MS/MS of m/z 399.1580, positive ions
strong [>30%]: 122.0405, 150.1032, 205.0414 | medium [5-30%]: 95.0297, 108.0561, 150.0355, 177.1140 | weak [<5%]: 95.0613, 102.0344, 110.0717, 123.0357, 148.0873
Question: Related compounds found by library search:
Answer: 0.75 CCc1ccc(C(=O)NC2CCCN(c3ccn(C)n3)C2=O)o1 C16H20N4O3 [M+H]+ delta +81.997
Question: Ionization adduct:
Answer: [M+H]+
Question: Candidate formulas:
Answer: C19H19FN6O3 (+1.1 ppm), C13H26F4N2O5S (+2.2 ppm), C10H26Cl2F2N8O2 (-4.2 ppm), C17H26F4N2S2 (+8.5 ppm), C20H24F2O6 (-8.5 ppm); 141 CHNOPSFCl formulas within 10 ppm
Question: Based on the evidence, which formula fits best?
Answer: C19H19FN6O3
Question: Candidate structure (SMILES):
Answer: Cn1cc(N2CCCC(NC(=O)c3nn(-c4ccccc4F)cc3O)C2=O)cn1
Question: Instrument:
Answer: Bruker timsTOF Pro 2
Question: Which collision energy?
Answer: 60 eV
Question: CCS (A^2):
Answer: 200.2
